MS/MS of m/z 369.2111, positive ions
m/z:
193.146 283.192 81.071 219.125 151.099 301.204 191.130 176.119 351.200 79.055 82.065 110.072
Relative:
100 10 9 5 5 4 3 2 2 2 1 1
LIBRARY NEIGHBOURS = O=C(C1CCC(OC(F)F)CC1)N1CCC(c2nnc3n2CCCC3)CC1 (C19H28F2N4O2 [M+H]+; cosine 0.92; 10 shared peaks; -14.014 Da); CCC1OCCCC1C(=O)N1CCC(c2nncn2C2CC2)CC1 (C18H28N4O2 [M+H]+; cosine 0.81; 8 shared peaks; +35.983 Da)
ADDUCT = [M+H]+
CANDIDATE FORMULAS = C16H31F2N2O3P (-0.6 ppm), C18H26F2N4O2 (+3.9 ppm), C21H25FN4O (+7.0 ppm), C17H30F2O6 (+7.5 ppm), C11H23F3N10O (+8.1 ppm); 46 CHNOPSFCl formulas within 10 ppm
FORMULA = C18H26F2N4O2
PRECURSOR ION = C18H27F2N4O2+
FRAGMENTS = 283.192 C17H23N4+, 81.071 C6H9+
SMILES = n1cn(C2CC2)c(C2CCN(C(=O)C3CCC(OC(F)F)CC3)CC2)n1
NAME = 4-(4-cyclopropyl-4H-1,2,4-triazol-3-yl)-1-[(1r,4r)-4-(difluoromethoxy)cyclohexanecarbonyl]piperidine
INSTRUMENT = Bruker timsTOF Pro 2
COLLISION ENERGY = 40 eV
CCS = 190.2
